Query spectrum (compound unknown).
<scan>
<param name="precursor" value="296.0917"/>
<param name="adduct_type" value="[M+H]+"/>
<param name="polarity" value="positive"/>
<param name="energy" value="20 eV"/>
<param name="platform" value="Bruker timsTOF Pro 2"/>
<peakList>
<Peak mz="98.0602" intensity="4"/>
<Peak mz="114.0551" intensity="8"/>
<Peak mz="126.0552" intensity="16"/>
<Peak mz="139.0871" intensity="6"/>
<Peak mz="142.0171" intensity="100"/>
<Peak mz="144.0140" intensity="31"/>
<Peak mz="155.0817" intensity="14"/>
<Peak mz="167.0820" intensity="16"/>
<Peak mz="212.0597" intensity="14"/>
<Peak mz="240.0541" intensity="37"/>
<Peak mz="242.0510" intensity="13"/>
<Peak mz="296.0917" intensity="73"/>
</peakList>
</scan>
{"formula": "C12H14ClN5O2", "smiles": "n1cc(Cl)cnc1NCC1CCOC1c1nc(C)no1", "name": "5-chloro-N-{[(2S,3S)-2-(3-methyl-1,2,4-oxadiazol-5-yl)oxolan-3-yl]methyl}pyrimidin-2-amine"}
